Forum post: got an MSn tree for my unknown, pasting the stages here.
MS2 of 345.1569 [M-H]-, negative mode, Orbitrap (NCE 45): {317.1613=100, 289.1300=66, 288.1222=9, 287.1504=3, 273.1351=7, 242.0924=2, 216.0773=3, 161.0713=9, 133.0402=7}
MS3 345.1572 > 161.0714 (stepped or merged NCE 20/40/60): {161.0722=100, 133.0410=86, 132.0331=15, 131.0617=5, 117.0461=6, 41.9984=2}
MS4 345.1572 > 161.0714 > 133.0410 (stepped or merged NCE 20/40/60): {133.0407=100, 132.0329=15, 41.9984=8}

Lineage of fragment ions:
C17H21N4O4- -(C8H12N2O3)-> C9H9N2O- -(C2H4)-> C7H5N2O-
{"formula": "C17H22N4O4", "smiles": "CCn1c(=O)c(=O)[nH]c2cc(C(=O)NCC3CN(C)CCO3)ccc21"}
